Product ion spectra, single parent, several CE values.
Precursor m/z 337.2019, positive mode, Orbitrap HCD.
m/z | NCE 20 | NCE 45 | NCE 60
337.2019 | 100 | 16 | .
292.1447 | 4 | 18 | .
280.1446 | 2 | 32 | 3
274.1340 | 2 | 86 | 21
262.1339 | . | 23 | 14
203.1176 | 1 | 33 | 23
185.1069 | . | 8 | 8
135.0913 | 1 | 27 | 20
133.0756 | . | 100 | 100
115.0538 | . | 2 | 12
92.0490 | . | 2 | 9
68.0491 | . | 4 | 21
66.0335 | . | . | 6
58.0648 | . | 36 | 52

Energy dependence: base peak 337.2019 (C20H25N4O+) at low CE -> 133.0756 (C8H9N2+) at high CE.
{"adduct": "[M+H]+", "formula": "C20H24N4O", "smiles": "C1CN(CC)Cc2cccc(NC(=O)c3cc(C)nc(C4CC4)n3)c21"}
